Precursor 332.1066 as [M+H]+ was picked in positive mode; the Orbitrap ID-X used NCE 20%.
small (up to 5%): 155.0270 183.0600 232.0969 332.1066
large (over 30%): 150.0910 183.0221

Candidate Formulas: C16H17N3O3S (+0.8 ppm), C24H13NO (-1.2 ppm), C19H13F4N (+2.8 ppm), C17H10FN7 (+3.5 ppm), C10H18N7O2PS (+3.9 ppm); 35 CHNOPSFCl formulas within 5 ppm
Formula: C16H17N3O3S
Fragments: 183.0221 C7H7N2O2S+, 150.0910 C9H12NO+
Smiles: c1(N2CC(C(=O)Nc3nccs3)CC2=O)ccc(OCC)cc1
Name: 1-(4-ethoxyphenyl)-5-oxo-N-(1,3-thiazol-2-yl)pyrrolidine-3-carboxamide
